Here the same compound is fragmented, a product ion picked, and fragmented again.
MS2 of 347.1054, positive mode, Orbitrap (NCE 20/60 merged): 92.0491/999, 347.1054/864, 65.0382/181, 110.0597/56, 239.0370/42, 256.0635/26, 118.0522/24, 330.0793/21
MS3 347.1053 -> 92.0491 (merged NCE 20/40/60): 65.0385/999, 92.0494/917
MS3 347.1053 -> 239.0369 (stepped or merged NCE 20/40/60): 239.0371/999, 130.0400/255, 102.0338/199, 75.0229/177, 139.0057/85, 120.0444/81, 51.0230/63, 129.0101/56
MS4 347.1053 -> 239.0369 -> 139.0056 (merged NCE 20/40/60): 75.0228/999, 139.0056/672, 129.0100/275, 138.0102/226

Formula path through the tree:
C20H16ClN4+ -(C14H10ClN3)-> C6H6N+
C20H16ClN4+ -(C6H8N2)-> C14H8ClN2+
What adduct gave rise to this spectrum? [M+H]+. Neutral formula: C20H15ClN4. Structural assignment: Clc1ccc(-c2nc(NCc3cccnc3)c3ccccc3n2)cc1.
